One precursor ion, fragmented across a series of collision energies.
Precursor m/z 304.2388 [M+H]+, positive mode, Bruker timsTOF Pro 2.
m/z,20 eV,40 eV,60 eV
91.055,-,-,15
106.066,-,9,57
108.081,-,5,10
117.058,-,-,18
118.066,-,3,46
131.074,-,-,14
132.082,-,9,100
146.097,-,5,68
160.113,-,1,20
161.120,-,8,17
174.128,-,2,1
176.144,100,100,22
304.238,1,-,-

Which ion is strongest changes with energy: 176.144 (C12H18N+) at the low end, 132.082 (C9H10N+) at the high end.
Question: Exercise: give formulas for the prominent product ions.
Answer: 176.144 C12H18N+, 161.120 C11H15N+, 160.113 C11H14N+, 146.097 C10H12N+, 132.082 C9H10N+, 131.074 C9H9N+, 118.066 C8H8N+, 117.058 C8H7N+
Question: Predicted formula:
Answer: C18H29N3O
Question: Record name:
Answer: 1-({2-[(3-methylbutan-2-yl)amino]phenyl}methyl)piperidine-3-carboxamide
Question: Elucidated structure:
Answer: CC(C)C(C)Nc1ccccc1CN1CCCC(C(N)=O)C1
